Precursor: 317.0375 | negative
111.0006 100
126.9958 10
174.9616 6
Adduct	[M-H]-
Candidate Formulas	C12H15ClN2O4S (+2.1 ppm), C8H13F2N2O7P (+6.1 ppm), C11H12F2N4OS2 (+8.5 ppm); 89 CHNOPSFCl formulas within 10 ppm
Formula	C12H15ClN2O4S
Name	2-(4-chlorobenzenesulfonamido)-N-cyclopropyl-3-hydroxypropanamide
Smiles	C(=O)(NC1CC1)C(CO)NS(=O)(=O)c1ccc(Cl)cc1
Instrument	Bruker timsTOF Pro 2
Collision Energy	60 eV
Ccs	169.0
